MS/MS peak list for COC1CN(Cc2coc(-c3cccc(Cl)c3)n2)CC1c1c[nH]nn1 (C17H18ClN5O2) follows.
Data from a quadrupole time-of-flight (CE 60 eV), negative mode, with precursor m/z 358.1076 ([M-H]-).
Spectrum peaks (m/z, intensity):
strong (>30%): 104.038 [C6H4N2-] 107.049 108.056 109.028 133.051 135.067
medium (5-30%): 90.034 91.031 [C5H3N2-] 94.040 117.045 120.057 [C6H6N3-] 145.055 165.079 167.093 205.017
Collision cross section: 194.8
